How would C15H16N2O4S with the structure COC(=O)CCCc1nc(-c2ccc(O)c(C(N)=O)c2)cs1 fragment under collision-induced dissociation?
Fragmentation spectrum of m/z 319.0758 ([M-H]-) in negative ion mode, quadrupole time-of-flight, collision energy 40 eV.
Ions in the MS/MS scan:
147.999; 0.37
149.006; 1.00
161.037; 0.04
172.994; 0.11
174.002; 0.80 "C9H4NOS-"
189.024; 0.06
190.034; 0.09 "C10H8NOS-"
192.012; 0.10
215.028; 0.08 "C11H7N2OS-"
233.038; 0.06 "C11H9N2O2S-"
276.068; 0.20 "C14H14NO3S-"
301.066; 0.26 "C15H13N2O3S-"
